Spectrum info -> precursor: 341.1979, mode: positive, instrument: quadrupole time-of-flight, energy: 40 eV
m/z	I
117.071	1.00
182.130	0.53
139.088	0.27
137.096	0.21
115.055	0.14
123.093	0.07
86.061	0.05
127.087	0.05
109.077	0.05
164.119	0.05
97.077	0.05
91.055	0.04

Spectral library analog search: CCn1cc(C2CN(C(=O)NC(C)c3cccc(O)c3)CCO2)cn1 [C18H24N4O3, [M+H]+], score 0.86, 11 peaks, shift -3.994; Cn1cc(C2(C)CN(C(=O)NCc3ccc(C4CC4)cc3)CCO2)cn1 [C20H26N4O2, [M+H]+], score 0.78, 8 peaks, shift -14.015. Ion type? [M+H]+. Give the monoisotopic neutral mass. 340.1899. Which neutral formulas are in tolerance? C19H24N4O2 (+2.1 ppm), C16H28N4O2S (-7.9 ppm), C14H22F2N8 (-8.6 ppm); 39 CHNOPSFCl formulas within 10 ppm. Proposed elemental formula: C19H24N4O2. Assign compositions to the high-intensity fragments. 182.130 C9H16N3O+, 139.088 C7H11N2O+, 117.071 C9H9+. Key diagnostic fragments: 91.055 = benzyl/tropylium. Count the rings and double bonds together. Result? 10. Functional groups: urea; benzene ring; morpholine; pyrazole. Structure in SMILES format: CCn1cc(C2CN(C(=O)NC3CCc4ccccc43)CCO2)cn1.
